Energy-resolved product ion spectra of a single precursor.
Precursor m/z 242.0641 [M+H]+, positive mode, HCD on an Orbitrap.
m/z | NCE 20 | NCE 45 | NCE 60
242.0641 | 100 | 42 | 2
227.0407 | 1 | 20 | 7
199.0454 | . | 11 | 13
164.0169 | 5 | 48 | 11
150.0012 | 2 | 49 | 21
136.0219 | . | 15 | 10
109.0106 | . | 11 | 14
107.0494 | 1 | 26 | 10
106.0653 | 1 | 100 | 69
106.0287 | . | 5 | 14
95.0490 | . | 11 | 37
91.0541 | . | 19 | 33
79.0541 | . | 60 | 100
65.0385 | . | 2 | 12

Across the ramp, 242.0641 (C14H12NOS+) is the base peak at the low end and 79.0541 (C6H7+) at the high end.
formula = C14H11NOS
smiles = Cc1ccc(-n2sc3ccccc3c2=O)cc1
name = PBIT
